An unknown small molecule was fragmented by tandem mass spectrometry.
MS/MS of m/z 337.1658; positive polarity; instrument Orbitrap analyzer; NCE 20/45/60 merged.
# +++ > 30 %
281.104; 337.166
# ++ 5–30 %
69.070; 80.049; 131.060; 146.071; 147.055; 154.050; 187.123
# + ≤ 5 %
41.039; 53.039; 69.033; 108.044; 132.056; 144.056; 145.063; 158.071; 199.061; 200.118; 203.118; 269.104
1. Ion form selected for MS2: [M+H]+
2. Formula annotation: C19H20N4O2
3. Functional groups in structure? aniline nitrogen, benzene ring, piperidine
4. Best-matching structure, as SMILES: c1cc(N2CCCCC2)ccc1-c1noc(-c2cc(C3CC3)on2)n1
